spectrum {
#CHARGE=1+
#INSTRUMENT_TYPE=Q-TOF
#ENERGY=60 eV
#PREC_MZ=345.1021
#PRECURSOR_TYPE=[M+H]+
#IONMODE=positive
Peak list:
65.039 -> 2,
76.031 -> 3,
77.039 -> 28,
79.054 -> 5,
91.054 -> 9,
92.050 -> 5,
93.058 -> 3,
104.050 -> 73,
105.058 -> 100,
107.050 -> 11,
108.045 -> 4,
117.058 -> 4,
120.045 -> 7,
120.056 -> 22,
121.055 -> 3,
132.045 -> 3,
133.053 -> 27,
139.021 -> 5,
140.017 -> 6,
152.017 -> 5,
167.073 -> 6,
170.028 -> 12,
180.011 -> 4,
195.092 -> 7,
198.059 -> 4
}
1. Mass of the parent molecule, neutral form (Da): 344.0943
2. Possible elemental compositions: C16H16N4O3S (+1.5 ppm), C14H18F2N4S2 (+2.1 ppm), C12H24O7S2 (-4.4 ppm), C14H18F5O2P (-4.7 ppm), C13H17F5N2OS (-9.7 ppm); 95 CHNOPSFCl formulas within 10 ppm
3. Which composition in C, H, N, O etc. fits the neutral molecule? C16H16N4O3S
4. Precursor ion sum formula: C16H17N4O3S+
5. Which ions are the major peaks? 170.028 C7H8NO2S+; 120.056 C6H6N3+; 105.058 C7H7N+; 104.050 C7H6N+; 77.039 C6H5+
6. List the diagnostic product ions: 77.039 = phenyl
7. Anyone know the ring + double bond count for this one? 11
8. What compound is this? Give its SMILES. CCS(=O)(=O)c1ccc(NC(=O)Cn2nnc3ccccc32)cc1
